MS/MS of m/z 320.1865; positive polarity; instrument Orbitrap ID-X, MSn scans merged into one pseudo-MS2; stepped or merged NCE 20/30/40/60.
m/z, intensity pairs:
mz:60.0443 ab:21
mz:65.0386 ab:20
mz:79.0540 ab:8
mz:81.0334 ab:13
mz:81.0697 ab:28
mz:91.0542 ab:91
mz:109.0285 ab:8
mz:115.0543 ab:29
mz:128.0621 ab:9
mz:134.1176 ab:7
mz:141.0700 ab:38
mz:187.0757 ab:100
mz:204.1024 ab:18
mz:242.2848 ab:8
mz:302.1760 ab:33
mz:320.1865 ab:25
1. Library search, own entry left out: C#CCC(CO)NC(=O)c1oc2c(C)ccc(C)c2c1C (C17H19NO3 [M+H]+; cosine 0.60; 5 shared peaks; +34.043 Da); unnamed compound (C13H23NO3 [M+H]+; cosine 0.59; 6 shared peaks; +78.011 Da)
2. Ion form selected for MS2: [M+H-H2O]+
3. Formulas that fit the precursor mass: C11H27N7O3S (+0.5 ppm), C15H28FNO6 (-0.8 ppm), C19H23N5O (-1.4 ppm), C14H23F4N5 (+2.5 ppm), C18H27NO5 (+2.6 ppm); 11 CHNOPSFCl formulas within 5 ppm
4. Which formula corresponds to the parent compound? C18H27NO5
5. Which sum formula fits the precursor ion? C18H26NO4+
6. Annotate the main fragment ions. 187.0757 C12H11O2+, 141.0700 C11H9+, 91.0542 C7H7+
7. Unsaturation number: 6
8. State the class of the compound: Benzenoids / Benzene and substituted derivatives
9. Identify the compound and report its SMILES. CC(C)(O)CC(CO)NC(=O)CC(O)CC(=O)Cc1ccccc1
